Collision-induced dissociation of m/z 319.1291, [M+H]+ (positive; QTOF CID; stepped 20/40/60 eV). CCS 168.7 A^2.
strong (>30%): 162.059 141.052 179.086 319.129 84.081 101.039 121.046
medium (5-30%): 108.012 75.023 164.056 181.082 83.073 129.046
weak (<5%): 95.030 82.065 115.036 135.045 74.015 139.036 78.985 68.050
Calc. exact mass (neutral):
318.1214
Candidate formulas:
C14H20F2N2O2S (+1.5 ppm), C13H19FN2O6 (-2.8 ppm), C11H19ClF4N4 (-5.1 ppm); 58 CHNOPSFCl formulas within 10 ppm
Which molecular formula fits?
C14H20F2N2O2S
What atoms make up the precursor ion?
C14H21F2N2O2S+
Annotate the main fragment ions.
162.059 C6H12NO2S+, 141.052 C8H7F2+, 108.012 C2H6NO2S+, 84.081 C5H10N+, 75.023 C6H3+
Candidate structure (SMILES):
C(C)(NCC1CCCN1S(C)(=O)=O)c1cc(F)cc(F)c1
